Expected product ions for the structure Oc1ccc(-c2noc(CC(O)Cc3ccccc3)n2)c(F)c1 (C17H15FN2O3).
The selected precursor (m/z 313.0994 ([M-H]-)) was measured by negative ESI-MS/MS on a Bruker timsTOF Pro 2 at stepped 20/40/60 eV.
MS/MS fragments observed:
# LESS ABUNDANT (5 to 30%)
193.042 [C9H6FN2O2-]
# ABUNDANT (over 30%)
150.024 [C7H3FN2O-]; 313.099 [C17H14FN2O3-]
CCS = 179.3
